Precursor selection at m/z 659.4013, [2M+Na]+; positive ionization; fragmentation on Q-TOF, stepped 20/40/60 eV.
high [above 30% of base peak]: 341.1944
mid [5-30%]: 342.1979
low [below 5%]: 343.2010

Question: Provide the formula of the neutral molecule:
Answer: C17H26N4O2
Question: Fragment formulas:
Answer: 341.1944 C17H26N4NaO2+
